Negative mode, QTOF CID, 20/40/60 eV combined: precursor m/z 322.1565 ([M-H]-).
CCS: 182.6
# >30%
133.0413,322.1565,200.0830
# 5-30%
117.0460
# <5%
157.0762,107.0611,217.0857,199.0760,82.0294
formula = C19H21N3O2
smiles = Cc1ccccc1CNc1ccccc1NC(=O)C1CCC(=O)N1
